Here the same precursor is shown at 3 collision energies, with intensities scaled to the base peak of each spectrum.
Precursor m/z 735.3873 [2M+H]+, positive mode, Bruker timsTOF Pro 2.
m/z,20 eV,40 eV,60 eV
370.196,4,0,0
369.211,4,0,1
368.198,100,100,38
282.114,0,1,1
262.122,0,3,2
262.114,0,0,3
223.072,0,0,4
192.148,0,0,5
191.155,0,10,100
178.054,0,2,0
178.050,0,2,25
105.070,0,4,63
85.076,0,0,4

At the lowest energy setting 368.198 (C21H26N3O3+) is the base peak; at the highest, 191.155 (C12H19N2+) is.
1. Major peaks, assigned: 368.198 C21H26N3O3+; 191.155 C12H19N2+; 178.050 C9H8NO3+; 105.070 C8H9+
2. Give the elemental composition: C21H25N3O3
3. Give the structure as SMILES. CC(=O)Nc1ccc(O)c(C(=O)N2CCN(Cc3cccc(C)c3)CC2)c1
